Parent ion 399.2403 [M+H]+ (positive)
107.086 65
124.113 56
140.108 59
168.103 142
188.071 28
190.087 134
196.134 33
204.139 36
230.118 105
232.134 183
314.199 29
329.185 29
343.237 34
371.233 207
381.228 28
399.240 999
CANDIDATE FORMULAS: C19H37ClF2N2S (-1.0 ppm), C22H30N4O3 (+3.1 ppm), C20H32F2N4S (+3.6 ppm), C19H31F5N2O (-6.6 ppm), C20H29F3N4O (+9.2 ppm); 59 CHNOPSFCl formulas within 10 ppm
FORMULA: C22H30N4O3
PRECURSOR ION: C22H31N4O3+
SMILES: CCc1c(C(=O)N2CC3CCCC(C2)C3O)nnn1-c1ccc(OC(C)C)cc1
INSTRUMENT: Bruker timsTOF Pro 2
COLLISION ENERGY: 20 eV
CCS: 207.3
